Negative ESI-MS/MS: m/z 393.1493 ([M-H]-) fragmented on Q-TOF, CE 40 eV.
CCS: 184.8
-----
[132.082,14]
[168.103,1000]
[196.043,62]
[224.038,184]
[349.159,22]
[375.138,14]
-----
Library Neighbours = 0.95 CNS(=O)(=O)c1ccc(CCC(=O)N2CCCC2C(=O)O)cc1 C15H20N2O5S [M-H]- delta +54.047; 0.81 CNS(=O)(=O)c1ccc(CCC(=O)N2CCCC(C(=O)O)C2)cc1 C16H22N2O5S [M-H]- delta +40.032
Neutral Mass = 394.1562
Formula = C19H26N2O5S
Smiles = CNS(=O)(=O)c1ccc(CCC(=O)N2C(C(=O)O)CC3CCCCC32)cc1
